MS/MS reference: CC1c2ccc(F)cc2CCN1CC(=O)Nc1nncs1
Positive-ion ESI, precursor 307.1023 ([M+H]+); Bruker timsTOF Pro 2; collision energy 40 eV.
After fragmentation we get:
- 178.1032[999] C11H13FN+
- 149.0767[635] C10H10F+
- 109.0450[138] C7H6F+
- 161.0767[60] C11H10F+
- 102.0123[42] C2H4N3S+
- 147.0607[35] C10H8F+
- 114.0126[31] C3H4N3S+
- 129.0704[30] C10H9+
- 146.0527[29] C10H7F+
- 134.0527[27] C9H7F+
- 163.0793[26] C10H10FN+
- 150.0717[21] C9H9FN+
